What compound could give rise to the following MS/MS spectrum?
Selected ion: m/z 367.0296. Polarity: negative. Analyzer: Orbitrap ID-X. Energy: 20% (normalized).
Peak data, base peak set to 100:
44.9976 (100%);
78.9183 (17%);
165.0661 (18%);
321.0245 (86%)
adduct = [M+HCOO]-
formula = C14H15BrN2O2
smiles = Cn1cccc1C(O)CNC(=O)c1ccccc1Br
